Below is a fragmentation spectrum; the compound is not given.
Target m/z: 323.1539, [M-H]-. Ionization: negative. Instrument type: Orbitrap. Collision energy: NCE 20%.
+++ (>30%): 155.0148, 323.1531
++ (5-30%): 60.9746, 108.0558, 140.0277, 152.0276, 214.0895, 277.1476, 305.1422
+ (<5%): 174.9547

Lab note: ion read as [M-H]-, so M = 323.1539 + 1.0073 = 324.1612 Da.
Even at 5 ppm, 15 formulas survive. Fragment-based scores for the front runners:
C10H25ClN8S +0.1 ppm, 24%
C13H26FN2O4P -0.8 ppm, 77%
C12H22F2N4O4 +0.8 ppm, 55%
C14H26ClFN2O3 -1.3 ppm, 77%
C15H24N4O2S -2.5 ppm, 98%
m/z 60.9746 fits CHOS- from C15H24N4O2S but has no sub-formula in C13H26FN2O4P.
Note: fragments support C15H24N4O2S best. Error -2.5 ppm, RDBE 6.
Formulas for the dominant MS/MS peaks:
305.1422 C15H21N4OS-, loss of water (H2O)
277.1476 C14H21N4S-, loss of CH2O2
214.0895 C10H16NO2S-, loss of C5H7N3
152.0276 C6H6N3S-, loss of C9H17NO2
140.0277 C5H6N3S-, loss of C10H17NO2
108.0558 C5H6N3-, loss of C10H17NO2S
60.9746 CHOS-, loss of C14H22N4O
Interpreted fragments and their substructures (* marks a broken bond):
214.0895 *[S+]([O-])CC(=O)NC1CCCC(C)C1C
152.0276 *C[S+](*)c1n[nH]c(C2CC2)n1
140.0277 *[S+](*)c1n[nH]c(C2CC2)n1
108.0558 *c1n[nH]c(C2CC2)n1
ID: C1CCC(C)C(C)C1NC(=O)C[S+]([O-])c1n[nH]c(C2CC2)n1  FORMULA: C15H24N4O2S
